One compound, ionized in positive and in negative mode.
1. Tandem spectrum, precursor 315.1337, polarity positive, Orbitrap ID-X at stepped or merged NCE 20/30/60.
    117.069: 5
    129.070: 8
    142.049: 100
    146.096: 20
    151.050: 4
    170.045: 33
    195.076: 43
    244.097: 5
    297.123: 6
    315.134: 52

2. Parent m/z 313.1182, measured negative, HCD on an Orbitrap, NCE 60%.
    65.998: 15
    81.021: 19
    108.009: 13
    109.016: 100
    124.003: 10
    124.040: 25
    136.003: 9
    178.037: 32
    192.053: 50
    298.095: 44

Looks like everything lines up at 314.1264 from 315.1337 as [M+H]+, 314.1255 from 313.1182 as [M-H]- neutral.
1. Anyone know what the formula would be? C17H18N2O4
2. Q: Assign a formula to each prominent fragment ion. from the [M+H]+ precursor, 297.123 C17H17N2O3+, 195.076 C9H11N2O3+, 146.096 C10H12N+, 129.070 C10H9+, 117.069 C9H9+
3. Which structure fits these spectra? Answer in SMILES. COc1c[nH]c(C(=O)N2CCOC(c3ccccc3)C2)cc1=O
